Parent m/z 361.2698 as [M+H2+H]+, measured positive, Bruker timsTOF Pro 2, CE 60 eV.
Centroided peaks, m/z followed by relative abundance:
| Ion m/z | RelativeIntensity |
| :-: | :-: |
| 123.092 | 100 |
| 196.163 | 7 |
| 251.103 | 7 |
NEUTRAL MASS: 358.2481
PRECURSOR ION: C19H33N6O+
FRAGMENTS: 123.092 C7H11N2+
FORMULA: C19H30N6O
RDBE: 8
GROUPS: methoxy, tertiary amine, pyrrolidine, pyrazole
SMILES: CCc1nn(C)c(CC)c1CN1CC(OC)CC1c1nnc2n1CCC2
